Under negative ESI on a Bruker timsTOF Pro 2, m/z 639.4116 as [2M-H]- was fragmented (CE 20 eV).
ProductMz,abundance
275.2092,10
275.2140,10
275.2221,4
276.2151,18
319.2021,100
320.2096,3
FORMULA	C18H28N2O3
FRAGMENTS	319.2021 C18H27N2O3-, 275.2140 C17H27N2O-
NAME	1-(4-cyclopentyl-1,4-diazepane-1-carbonyl)cyclohex-3-ene-1-carboxylic acid
SMILES	O=C(O)C1(C(=O)N2CCCN(C3CCCC3)CC2)CC=CCC1
